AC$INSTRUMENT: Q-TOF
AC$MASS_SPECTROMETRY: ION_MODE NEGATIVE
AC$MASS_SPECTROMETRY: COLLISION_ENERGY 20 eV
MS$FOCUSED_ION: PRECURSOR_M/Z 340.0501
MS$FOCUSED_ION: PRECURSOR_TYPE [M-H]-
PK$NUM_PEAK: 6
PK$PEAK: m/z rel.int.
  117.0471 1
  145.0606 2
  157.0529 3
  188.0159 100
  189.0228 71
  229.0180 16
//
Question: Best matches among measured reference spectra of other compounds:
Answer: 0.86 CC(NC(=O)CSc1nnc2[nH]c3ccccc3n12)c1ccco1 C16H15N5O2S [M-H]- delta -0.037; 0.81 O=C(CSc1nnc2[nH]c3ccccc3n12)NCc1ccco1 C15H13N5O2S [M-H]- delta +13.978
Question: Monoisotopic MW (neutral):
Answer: 341.0583
Question: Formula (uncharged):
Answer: C15H11N5O3S
Question: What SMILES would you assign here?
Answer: O=C(NC(=O)CSc1n[nH]c2nc3ccccc3n12)c1ccco1
